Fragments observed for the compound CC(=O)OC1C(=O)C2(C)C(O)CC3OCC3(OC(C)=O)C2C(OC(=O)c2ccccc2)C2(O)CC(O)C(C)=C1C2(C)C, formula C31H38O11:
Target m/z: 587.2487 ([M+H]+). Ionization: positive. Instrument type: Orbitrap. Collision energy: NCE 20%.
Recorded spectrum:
133.0645/0.80 327.1615/0.77 345.1710/1.00
